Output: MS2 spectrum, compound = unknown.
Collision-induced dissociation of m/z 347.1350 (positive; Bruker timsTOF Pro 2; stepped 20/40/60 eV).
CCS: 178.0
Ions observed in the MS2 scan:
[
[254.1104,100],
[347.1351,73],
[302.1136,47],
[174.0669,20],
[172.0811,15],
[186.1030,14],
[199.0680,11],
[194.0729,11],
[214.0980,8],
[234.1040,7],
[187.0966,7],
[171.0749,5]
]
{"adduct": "[M+H]+", "neutral_losses": "CH3NO (formamide (or NH3 + CO)) to 302.1136", "formula": "C14H20F2N4O2S", "smiles": "CSCCC(NC(=O)c1c(C(F)F)nc2n1CCCC2)C(N)=O", "name": "(2S)-2-{[2-(difluoromethyl)-5H,6H,7H,8H-imidazo[1,2-a]pyridin-3-yl]formamido}-4-(methylsulfanyl)butanamide"}
